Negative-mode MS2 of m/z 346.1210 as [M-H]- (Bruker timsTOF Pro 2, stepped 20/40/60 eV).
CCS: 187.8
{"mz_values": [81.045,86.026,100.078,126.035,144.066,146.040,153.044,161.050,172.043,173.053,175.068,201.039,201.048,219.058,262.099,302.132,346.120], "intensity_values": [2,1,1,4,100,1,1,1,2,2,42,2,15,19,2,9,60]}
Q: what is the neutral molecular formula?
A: C17H18FN3O4
Q: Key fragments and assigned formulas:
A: 302.132 C16H17FN3O2-; 201.048 C11H6FN2O-; 175.068 C10H8FN2-; 144.066 C6H10NO3-; 126.035 C9H4N-
Q: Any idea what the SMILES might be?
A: c1cc(F)ccc1-n1ccc(CC(=O)N2CCOC(CC(=O)O)C2)n1
